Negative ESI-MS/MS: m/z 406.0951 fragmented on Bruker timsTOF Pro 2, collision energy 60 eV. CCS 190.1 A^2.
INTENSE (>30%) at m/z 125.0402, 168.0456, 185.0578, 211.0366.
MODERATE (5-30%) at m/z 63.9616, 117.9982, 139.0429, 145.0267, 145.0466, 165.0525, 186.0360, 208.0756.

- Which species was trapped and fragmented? [M+HCOO]-
- Uncharged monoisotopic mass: 361.0959
- Possible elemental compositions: C19H12FN5O2 (-1.7 ppm), C11H24NO8PS (+2.4 ppm), C16H18F3NO3S (+2.6 ppm), C11H16F5N5OS (-7.4 ppm); 101 CHNOPSFCl formulas within 10 ppm
- Identify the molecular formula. C16H18F3NO3S
- double_bond_equivalents: 7
- Which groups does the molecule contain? amide, sulfone, benzene ring, trifluoromethyl
- Annotated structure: O=C(NC1CCS(=O)(=O)CC1)C1CC1c1ccccc1C(F)(F)F
